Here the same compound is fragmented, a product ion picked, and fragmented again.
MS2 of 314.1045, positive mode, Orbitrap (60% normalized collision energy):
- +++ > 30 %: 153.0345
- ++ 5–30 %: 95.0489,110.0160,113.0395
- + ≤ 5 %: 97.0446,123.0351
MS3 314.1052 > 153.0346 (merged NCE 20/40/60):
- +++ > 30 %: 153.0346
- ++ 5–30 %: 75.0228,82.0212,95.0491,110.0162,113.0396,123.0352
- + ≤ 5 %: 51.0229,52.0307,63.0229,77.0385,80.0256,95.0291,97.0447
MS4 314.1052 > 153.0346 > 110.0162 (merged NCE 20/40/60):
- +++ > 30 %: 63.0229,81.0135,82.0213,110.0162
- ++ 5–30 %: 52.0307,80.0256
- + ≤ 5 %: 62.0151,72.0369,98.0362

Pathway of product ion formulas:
C15H13FN5O2+ -(C7H7N5)-> C8H6FO2+ -(C2H3O)-> C6H3FO+
ADDUCT: [M+H]+
FORMULA: C15H12FN5O2
SMILES: COc1ccc(C(=O)Nc2cccc(-c3nn[nH]n3)c2)c(F)c1
